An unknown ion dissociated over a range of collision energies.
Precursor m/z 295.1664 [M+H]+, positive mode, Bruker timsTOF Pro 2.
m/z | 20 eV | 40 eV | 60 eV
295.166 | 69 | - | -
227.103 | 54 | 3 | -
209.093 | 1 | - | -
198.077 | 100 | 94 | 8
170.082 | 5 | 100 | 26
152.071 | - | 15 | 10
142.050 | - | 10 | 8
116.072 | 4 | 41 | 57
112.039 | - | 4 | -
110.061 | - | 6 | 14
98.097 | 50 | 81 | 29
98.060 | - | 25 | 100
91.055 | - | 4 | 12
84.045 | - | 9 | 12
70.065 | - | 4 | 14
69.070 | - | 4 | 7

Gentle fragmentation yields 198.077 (C9H12NO4+) as the main ion, while stronger fragmentation makes 98.060 (C5H8NO+) the main ion.
Give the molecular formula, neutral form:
C15H22N2O4
Predicted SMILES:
O=C(O)C1CCN(C(=O)C2CC(=O)N(C3CCCC3)C2)C1
